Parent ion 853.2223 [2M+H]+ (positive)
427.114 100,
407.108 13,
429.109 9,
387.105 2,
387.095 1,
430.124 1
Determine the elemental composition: C19H20F2N2O5S. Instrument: Bruker timsTOF Pro 2. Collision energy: 20 eV. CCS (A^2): 278.2.
